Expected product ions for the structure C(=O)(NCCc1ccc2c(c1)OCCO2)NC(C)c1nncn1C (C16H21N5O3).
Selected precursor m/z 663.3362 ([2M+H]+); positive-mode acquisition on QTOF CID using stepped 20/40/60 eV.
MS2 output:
84.056 27% "C3H6N3+", 110.072 5% "C5H8N3+"
127.098 62% "C5H11N4+", 153.078 41% "C6H9N4O+"
163.076 4% "C10H11O2+", 180.101 5% "C10H14NO2+"
332.172 100% "C16H22N5O3+"
